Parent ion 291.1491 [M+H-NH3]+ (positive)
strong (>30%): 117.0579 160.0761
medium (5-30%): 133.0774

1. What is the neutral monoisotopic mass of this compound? 307.1685
2. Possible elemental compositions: C11H22F5N3O (+0.2 ppm), C19H21N3O (-0.3 ppm), C14H21F4N3 (+3.9 ppm), C17H26NO2P (-5.7 ppm), C13H23F2N3O3 (-7.7 ppm); 17 CHNOPSFCl formulas within 10 ppm
3. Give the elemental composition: C19H21N3O
4. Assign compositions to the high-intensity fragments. 160.0761 C10H10NO+; 133.0774 C8H9N2+; 117.0579 C8H7N+
5. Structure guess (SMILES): Cc1nc(C2CC2)ccc1C(=O)NC1Cc2ccccc2C1N
6. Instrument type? Bruker timsTOF Pro 2
7. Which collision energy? 40 eV
8. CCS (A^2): 143.7
